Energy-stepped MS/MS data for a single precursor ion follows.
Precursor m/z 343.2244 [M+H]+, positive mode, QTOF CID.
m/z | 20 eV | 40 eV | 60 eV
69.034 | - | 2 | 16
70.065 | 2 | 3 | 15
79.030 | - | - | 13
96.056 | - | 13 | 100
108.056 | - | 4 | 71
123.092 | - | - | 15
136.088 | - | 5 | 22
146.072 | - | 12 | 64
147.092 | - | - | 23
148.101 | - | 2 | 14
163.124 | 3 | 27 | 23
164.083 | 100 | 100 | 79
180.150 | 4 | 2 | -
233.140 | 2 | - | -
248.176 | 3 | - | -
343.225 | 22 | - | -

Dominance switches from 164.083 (C8H10N3O+) to 96.056 (C4H6N3+) across the collision energy range.
{"fragments": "164.083 C8H10N3O+, 163.124 C10H15N2+, 148.101 C9H12N2+, 147.092 C9H11N2+, 146.072 C8H8N3+, 136.088 C7H10N3+, 123.092 C7H11N2+, 108.056 C5H6N3+", "formula": "C18H26N6O", "smiles": "C(CCNc1ncccn1)C(=O)N1CCCC1c1c(C)nn(C)c1C"}
